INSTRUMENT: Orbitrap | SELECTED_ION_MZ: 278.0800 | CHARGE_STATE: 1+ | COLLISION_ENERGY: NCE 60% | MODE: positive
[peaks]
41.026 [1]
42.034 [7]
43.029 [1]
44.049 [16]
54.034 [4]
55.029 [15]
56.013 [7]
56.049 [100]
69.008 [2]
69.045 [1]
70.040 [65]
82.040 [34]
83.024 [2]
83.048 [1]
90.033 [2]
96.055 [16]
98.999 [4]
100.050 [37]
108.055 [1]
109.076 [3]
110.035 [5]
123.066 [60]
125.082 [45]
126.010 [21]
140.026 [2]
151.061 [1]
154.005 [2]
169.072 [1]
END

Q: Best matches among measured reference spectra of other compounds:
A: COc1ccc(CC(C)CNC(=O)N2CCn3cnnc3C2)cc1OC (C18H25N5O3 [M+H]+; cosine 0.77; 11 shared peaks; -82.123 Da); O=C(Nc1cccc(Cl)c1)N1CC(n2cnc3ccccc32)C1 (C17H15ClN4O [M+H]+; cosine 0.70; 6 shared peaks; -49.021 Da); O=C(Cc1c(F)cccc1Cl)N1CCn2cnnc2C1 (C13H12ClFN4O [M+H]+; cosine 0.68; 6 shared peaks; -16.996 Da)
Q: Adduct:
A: [M+H]+
Q: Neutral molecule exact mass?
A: 277.0730
Q: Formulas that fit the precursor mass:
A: C8H17ClFNO6 (-0.4 ppm), C12H12ClN5O (-1.1 ppm), C9H18ClF2NO2S (+4.5 ppm), C8H13FN5O3P (-4.6 ppm); 21 CHNOPSFCl formulas within 5 ppm
Q: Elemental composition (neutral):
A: C12H12ClN5O
Q: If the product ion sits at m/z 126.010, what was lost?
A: C6H8N4O
Q: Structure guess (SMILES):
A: O=C(Nc1ccccc1Cl)N1CCn2cnnc2C1
